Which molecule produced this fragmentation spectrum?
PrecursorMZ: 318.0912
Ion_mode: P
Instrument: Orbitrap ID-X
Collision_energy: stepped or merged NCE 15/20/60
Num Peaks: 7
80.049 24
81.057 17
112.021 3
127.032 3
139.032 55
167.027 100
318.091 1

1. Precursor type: [M+H]+
2. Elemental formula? C15H15N3O3S
3. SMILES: COC(=O)c1ccccc1NC(=O)CSc1nccc(C)n1
